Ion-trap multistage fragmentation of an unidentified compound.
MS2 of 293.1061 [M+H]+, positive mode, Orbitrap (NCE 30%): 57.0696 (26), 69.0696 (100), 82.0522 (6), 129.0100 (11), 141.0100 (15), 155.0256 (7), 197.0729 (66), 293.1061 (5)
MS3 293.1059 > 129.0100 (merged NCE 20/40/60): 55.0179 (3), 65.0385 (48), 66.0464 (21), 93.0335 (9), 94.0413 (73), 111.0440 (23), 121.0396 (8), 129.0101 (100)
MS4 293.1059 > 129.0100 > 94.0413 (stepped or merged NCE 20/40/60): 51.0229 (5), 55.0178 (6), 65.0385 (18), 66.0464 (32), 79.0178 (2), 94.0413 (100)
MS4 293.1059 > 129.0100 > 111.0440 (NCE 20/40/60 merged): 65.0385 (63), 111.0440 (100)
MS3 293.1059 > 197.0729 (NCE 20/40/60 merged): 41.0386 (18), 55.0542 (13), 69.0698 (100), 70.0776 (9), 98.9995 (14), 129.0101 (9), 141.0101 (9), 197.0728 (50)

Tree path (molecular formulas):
C15H18ClN2O2+ -(C9H12N2O)-> C6H6ClO+ -(Cl)-> C6H6O+
C15H18ClN2O2+ -(C4H4N2O)-> C11H14ClO+
What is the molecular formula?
C15H17ClN2O2
Identify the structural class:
Benzenoids / Phenol ethers
Which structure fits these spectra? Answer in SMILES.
CC(C)(C)C(=O)C(Oc1ccc(Cl)cc1)n1ccnc1
Name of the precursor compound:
Climbazole
